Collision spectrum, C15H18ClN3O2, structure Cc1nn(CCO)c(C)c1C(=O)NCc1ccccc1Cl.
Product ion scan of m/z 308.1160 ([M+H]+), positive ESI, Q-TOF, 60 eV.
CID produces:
ms2 = {89.0393: (20, "C7H5+"), 95.0609: (5, "C5H7N2+"), 97.0766: (14, "C5H9N2+"), 99.0001: 13, 123.0561: (14, "C6H7N2O+"), 123.0921: (3, "C7H11N2+"), 125.0158: (100, "C7H6Cl+")}
